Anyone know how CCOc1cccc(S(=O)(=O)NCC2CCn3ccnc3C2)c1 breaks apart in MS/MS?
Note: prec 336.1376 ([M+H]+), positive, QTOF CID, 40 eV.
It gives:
x=83.0609 intensity=10
x=119.0611 intensity=3
x=120.0687 intensity=2
x=121.0767 intensity=100
x=133.0772 intensity=3
x=134.0842 intensity=2
x=135.0925 intensity=10
x=150.1032 intensity=9
x=308.1067 intensity=11
x=336.1382 intensity=84
